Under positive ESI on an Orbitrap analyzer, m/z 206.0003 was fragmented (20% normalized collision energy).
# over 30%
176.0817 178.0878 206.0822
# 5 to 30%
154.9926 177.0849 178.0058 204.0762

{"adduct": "[M+H-H2O]+", "neutral_mass": "223.0036", "precursor_ion": "C10H5ClNO2+", "fragments": "178.0058 C9H5ClNO+", "neutral_losses": "CO (carbon monoxide) to 178.0058", "formula": "C10H6ClNO3", "rdbe": "8", "groups": "carboxylic acid; benzene ring; pyridine; aryl chloride", "smiles": "O=C(O)c1c[nH]c2ccc(Cl)cc2c1=O"}
